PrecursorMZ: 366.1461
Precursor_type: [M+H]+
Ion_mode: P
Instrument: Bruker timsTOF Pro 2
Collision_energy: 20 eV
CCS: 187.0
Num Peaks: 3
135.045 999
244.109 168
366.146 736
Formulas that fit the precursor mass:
C14H24ClF4NO3 (+2.0 ppm), C20H19N3O4 (+3.5 ppm), C16H25ClFNO5 (-4.7 ppm); 84 CHNOPSFCl formulas within 10 ppm
Give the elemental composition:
C20H19N3O4
Which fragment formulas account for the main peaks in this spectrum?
244.109 C13H14N3O2+; 135.045 C8H7O2+
Identify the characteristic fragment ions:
135.045 = methylenedioxybenzyl or methoxybenzoyl
Ring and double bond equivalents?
13
Detected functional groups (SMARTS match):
benzene ring
2D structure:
CCOc1ccccc1-n1ccnc(NCc2ccc3c(c2)OCO3)c1=O
